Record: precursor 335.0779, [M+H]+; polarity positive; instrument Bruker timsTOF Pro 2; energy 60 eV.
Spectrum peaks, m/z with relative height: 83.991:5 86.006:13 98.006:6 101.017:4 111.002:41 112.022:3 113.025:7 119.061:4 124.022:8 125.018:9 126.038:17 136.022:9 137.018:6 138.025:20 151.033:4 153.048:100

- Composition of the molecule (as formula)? C15H12F2N4OS
- Major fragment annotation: 153.048 C7H9N2S+, 138.025 C6H6N2S+, 111.002 C4H3N2S+
- Groups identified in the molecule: benzene ring, pyrrolidine, thiazole, aryl fluoride
- Any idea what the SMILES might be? Fc1ccc(-c2noc(C3CCCN3c3nccs3)n2)cc1F
- What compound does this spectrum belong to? 3-(3,4-difluorophenyl)-5-[1-(1,3-thiazol-2-yl)pyrrolidin-2-yl]-1,2,4-oxadiazole
